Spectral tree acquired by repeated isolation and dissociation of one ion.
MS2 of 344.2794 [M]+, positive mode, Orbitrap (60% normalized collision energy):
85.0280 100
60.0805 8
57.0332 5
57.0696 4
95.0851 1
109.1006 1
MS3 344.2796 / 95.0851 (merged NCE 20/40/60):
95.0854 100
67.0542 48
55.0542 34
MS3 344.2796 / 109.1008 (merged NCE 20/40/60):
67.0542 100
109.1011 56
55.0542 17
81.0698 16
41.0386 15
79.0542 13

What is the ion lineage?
C19H38NO4+, minus C12H27NO4 gives C7H11+
C19H38NO4+, minus C11H25NO4 gives C8H13+
1. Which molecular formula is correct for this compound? C19H38NO4+
2. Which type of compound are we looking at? Fatty Acyls / Fatty acid esters
3. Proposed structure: CCCCCCCCCCCC(=O)OC(CC(=O)O)C[N+](C)(C)C
4. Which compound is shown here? Lauroylcarnitine
5. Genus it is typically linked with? Homo
